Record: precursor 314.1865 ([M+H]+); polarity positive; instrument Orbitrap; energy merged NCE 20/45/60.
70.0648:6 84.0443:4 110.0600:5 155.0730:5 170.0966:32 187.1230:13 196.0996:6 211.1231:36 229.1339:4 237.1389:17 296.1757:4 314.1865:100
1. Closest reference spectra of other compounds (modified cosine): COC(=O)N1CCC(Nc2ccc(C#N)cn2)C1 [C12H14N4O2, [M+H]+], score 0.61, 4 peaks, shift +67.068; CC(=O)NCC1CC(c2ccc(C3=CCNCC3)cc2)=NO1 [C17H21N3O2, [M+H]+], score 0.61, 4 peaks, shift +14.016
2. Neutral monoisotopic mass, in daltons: 313.1790
3. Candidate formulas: C18H23N3O2 (+0.6 ppm), C11H23N9S (-1.6 ppm), C13H26F3N3S (-2.3 ppm), C12H29Cl2N5 (-2.5 ppm); 13 CHNOPSFCl formulas within 5 ppm
4. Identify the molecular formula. C18H23N3O2
5. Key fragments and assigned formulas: 237.1389 C16H17N2+, 211.1231 C14H15N2+, 187.1230 C12H15N2+, 170.0966 C12H12N+, 70.0648 C4H8N+
6. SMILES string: Cc1cc(C)c2ccnc(N3CC(O)C(CC(N)=O)C3)c2c1C
